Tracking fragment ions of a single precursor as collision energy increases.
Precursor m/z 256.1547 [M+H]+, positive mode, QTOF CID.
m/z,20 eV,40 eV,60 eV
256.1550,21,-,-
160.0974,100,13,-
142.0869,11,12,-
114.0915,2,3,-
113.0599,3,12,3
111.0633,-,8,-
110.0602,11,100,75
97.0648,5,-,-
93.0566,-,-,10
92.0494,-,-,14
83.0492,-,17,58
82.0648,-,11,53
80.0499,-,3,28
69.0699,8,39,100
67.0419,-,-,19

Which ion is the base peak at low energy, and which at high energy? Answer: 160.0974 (C7H14NO3+) and 69.0699 (C5H9+), respectively.
What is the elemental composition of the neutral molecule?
C13H21NO4
Resolved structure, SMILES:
OC(=O)C1(COC)CCN(C(=O)C2CCCC2)C1
